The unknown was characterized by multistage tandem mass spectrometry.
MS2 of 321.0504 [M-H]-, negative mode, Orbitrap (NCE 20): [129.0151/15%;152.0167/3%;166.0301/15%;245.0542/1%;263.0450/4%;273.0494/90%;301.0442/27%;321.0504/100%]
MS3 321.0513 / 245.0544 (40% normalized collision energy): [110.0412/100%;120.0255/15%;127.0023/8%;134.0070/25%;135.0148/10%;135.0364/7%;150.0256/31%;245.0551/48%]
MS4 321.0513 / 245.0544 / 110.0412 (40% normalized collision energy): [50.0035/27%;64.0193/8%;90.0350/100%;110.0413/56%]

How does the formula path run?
C15H11F2N2O2S-, minus C2HFO2 gives C13H10FN2S-
Q: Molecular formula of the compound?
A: C15H12F2N2O2S
Q: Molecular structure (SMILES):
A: Cc1sc(NC(=O)COc2ccc(F)cc2F)c(C#N)c1C
